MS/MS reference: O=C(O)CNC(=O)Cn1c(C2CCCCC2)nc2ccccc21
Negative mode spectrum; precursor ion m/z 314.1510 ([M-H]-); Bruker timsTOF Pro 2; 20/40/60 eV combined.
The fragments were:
#mass Relative ion
74.0258 12.2 C2H4NO2-
197.1088 32.8 C13H13N2-
198.1164 26.0 C13H14N2-
199.1247 47.3 C13H15N2-
213.1401 40.8 C14H17N2-
239.1197 17.9 C15H15N2O-
270.1619 18.5 C16H20N3O-
314.1515 100.0 C17H20N3O3-
